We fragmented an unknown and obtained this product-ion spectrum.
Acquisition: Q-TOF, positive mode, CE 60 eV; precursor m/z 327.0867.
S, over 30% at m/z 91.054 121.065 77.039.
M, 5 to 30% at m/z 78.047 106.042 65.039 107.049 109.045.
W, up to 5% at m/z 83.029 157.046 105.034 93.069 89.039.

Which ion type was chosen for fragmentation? [M+H]+
Which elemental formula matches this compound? C16H16F2O3S
Name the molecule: 1-({[3-(difluoromethoxy)phenyl]methanesulfinyl}methyl)-3-methoxybenzene
Suggested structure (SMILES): COc1cccc(CS(=O)Cc2cccc(OC(F)F)c2)c1
